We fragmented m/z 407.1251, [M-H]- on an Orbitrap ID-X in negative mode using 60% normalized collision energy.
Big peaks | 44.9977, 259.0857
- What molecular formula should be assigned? C22H20N2O6
- Fragment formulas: 44.9977 CHO2-
- m/z 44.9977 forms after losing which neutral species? C21H18N2O4
- Structural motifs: lactone, alcohol, benzene ring, pyridine
- What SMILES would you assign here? CCC1(O)C(=O)OCc2c1cc1n(c2=O)C(OCCO)c2cc3ccccc3nc2-1
